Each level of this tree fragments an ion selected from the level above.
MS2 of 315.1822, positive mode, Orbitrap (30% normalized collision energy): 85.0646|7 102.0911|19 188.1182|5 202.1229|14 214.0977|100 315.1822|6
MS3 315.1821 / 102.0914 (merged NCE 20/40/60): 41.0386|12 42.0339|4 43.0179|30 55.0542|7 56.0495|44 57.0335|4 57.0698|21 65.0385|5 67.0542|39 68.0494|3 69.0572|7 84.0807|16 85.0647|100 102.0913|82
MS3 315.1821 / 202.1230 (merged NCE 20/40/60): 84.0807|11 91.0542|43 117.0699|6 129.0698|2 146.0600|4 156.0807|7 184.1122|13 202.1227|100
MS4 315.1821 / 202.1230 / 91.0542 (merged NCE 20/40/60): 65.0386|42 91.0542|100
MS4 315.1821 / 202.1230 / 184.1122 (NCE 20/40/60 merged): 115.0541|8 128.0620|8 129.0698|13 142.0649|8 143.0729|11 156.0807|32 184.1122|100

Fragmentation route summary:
C17H23N4O2+, minus C12H11N3O gives C5H12NO+
Give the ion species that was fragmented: [M+H]+. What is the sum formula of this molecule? C17H22N4O2. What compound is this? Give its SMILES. Cc1nn(-c2ccccc2)c(C)c1NC(=O)NCC1CCCO1.
